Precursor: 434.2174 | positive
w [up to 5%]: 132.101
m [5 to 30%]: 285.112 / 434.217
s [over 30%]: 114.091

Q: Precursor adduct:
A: [M+H]+
Q: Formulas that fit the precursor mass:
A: C23H31NO7 (+0.2 ppm), C21H33F2NO4S (+0.7 ppm), C20H32FNO8 (-2.5 ppm), C16H28F5N5O3 (-2.6 ppm), C14H30F3N7O3S (+4.2 ppm); 53 CHNOPSFCl formulas within 5 ppm
Q: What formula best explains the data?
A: C23H31NO7
Q: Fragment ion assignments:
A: 285.112 C17H17O4+; 114.091 C6H12NO+
Q: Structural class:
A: Organoheterocyclic compounds > Isocoumarans > Isobenzofuranones
Q: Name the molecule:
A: mycophenolate mofetil
Q: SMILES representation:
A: COc1c(C)c2c(c(O)c1CC=C(C)CCC(=O)OCCN1CCOCC1)C(=O)OC2
Q: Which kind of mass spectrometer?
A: Orbitrap ID-X
Q: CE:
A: NCE 20%
